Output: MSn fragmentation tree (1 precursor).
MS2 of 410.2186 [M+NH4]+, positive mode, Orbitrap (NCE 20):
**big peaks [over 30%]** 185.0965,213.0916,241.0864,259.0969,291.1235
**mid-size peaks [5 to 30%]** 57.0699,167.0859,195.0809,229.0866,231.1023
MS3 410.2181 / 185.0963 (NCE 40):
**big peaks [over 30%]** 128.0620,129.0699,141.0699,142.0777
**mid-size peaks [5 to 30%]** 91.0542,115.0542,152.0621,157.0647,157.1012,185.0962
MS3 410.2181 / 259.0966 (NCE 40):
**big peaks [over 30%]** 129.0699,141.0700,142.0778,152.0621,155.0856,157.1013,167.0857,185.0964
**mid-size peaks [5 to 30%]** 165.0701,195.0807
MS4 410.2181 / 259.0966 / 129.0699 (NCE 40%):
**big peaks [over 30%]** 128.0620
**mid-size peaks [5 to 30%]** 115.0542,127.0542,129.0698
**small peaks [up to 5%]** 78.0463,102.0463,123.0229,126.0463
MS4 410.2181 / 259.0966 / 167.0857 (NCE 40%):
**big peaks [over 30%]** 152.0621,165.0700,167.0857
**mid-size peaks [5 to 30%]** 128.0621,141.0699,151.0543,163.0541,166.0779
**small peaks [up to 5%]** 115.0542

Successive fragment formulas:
C21H32NO7+, minus C8H19NO6 gives C13H13O+
C21H32NO7+, minus C6H17NO3 gives C15H15O4+
Assigned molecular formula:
C21H28O7
Natural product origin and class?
Terpenoids; Sesquiterpenoids
Inferred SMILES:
C=C1C(=O)OC2C=C(CO)CCC=C(C=O)C(OC)C(OC(=O)C(C)CC)C12
Family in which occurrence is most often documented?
Asteraceae
